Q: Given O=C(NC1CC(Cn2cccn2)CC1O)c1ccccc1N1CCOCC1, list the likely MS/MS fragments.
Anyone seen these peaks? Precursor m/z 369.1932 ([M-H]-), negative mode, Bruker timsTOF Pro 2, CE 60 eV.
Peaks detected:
93.035 (100, C6H5O-), 118.066 (63, C8H8N-), 67.030 (58, C3H3N2-), 144.045 (50, C9H6NO-), 92.051 (35, C6H6N-), 158.061 (18, C10H8NO-), 136.042 (17), 145.041 (17, C8H5N2O-)
Collision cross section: 192.0
